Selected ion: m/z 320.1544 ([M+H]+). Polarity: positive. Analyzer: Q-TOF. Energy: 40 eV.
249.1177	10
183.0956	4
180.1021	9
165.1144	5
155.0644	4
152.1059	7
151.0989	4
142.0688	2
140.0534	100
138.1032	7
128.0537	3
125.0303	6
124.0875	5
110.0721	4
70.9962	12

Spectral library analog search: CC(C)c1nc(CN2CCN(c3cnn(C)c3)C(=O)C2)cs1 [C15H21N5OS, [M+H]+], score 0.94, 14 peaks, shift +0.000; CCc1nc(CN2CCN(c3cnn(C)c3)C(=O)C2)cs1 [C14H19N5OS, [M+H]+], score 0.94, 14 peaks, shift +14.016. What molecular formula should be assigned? C15H21N5OS. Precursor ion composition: C15H22N5OS+. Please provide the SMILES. CCCc1nc(CN2CCN(c3cnn(C)c3)C(=O)C2)cs1.
